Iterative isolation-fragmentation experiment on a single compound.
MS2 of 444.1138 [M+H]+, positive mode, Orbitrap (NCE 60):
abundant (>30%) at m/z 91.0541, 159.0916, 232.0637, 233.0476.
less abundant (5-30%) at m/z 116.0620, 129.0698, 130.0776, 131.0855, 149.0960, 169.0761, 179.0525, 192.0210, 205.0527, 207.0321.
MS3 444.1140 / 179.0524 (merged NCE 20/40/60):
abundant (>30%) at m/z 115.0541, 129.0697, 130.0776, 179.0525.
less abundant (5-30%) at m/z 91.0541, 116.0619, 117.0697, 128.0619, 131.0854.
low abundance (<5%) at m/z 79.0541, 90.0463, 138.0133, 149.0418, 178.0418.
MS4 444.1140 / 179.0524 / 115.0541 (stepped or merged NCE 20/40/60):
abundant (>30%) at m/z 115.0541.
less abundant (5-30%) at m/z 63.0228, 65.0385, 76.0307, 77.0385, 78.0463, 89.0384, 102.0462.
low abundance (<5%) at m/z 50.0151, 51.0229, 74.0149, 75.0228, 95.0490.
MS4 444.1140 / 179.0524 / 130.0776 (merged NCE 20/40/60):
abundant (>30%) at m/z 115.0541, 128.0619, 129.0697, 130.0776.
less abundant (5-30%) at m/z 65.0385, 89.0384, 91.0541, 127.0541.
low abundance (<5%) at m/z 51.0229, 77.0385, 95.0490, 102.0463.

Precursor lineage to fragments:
C22H23ClN3O3S+, minus C12H12ClN3O2 gives C10H11OS+, minus CH4OS gives C9H7+
C22H23ClN3O3S+, minus C12H12ClN3O2 gives C10H11OS+, minus HOS gives C10H10+
1. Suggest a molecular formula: C22H22ClN3O3S
2. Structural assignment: C1CCCc2ccc(S(=O)(=O)NCCn3nc(-c4ccc(Cl)cc4)ccc3=O)cc21
